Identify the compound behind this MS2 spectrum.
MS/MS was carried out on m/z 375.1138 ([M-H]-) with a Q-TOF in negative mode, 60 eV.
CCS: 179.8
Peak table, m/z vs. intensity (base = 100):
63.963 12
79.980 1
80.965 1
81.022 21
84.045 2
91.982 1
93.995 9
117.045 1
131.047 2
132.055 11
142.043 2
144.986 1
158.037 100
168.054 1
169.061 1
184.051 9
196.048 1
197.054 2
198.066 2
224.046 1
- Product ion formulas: 158.037 C8H4N3O-; 132.055 C7H6N3-; 63.963 O2S-
- Note: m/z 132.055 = C7H6N3-
- Name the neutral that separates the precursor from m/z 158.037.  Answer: C9H15NO3S
- Based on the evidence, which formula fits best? C17H20N4O4S
- how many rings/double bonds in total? 10
- Substructures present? amide, sulfonamide, benzene ring, furan, imidazole
- 2D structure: CC(C)(C)n1c(NC(=O)c2ccc(S(=O)(=O)NC)o2)nc2ccccc21
